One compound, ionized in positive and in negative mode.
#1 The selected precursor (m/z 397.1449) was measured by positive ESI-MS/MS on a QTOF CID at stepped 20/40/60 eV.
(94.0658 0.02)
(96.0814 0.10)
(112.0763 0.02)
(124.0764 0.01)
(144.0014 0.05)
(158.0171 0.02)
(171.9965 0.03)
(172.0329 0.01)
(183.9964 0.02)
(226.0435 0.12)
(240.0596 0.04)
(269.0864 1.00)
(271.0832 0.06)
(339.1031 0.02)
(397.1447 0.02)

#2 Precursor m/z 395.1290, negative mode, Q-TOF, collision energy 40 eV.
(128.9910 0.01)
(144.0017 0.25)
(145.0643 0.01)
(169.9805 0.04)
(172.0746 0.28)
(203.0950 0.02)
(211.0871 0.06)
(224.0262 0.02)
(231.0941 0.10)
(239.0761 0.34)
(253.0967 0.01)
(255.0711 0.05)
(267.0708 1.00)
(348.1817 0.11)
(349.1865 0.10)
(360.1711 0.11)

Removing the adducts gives 396.1376 from 397.1449 as [M+H]+, 396.1363 from 395.1290 as [M-H]-.
Predicted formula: C18H22ClFN4O3
Annotate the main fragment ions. from the [M-H]- precursor, 267.0708 C13H13ClFN2O-; 239.0761 C12H13ClFN2-; 231.0941 C13H12FN2O-; 211.0871 C13H11N2O-; 144.0017 C6H4ClFN-
Compound: N-(3-chloro-4-fluorophenyl)-1-{[3-(1-methoxyethyl)-1,2,4-oxadiazol-5-yl]methyl}piperidine-4-carboxamide
Structure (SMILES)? COC(C)c1noc(CN2CCC(C(=O)Nc3ccc(F)c(Cl)c3)CC2)n1
